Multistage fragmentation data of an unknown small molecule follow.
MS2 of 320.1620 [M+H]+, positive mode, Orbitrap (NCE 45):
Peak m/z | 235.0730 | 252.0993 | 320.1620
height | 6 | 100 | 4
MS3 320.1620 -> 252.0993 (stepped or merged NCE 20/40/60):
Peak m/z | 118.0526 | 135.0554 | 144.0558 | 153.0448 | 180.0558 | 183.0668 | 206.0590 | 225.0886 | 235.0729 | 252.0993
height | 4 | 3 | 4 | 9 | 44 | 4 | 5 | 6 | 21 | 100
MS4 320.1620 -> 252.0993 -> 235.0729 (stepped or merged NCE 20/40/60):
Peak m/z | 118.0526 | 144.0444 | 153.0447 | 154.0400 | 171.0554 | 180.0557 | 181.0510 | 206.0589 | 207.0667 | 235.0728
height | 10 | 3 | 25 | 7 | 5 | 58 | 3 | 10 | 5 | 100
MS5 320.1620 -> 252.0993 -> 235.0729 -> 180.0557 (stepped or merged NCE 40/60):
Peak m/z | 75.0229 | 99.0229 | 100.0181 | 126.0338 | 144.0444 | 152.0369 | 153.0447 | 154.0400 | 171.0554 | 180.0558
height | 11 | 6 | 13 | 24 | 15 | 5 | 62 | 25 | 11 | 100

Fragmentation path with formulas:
C17H18N7+ -(C5H8)-> C12H10N7+ -(H3N)-> C12H7N6+ -(CHN3)-> C11H6N3+
1. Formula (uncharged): C17H17N7
2. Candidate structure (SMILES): c1c(-c2nn(C3CCCC3)c3ncnc(N)c23)cnc2[nH]ccc12
